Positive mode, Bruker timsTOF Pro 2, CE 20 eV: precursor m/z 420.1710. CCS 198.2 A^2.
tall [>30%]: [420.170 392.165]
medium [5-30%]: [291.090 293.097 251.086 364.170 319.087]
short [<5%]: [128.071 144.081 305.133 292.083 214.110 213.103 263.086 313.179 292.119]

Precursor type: [M+H]+. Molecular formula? C19H25N5O4S. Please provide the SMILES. Cc1c(C(=O)N2CCOCC2C)nnn1-c1cccc2c1CCN(S(C)(=O)=O)C2.
